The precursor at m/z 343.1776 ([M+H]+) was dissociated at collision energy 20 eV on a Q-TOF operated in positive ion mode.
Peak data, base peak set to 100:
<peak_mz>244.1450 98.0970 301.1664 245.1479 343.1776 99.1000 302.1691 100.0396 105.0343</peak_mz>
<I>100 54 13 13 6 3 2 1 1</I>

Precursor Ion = C18H23N4O3+
Fragments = 301.1664 C16H21N4O2+, 244.1450 C14H18N3O+, 98.0970 C6H12N+
Formula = C18H22N4O3
Rdbe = 10
Smiles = CC(=O)NCC(=O)N1CCCCCC1c1noc(-c2ccccc2)n1
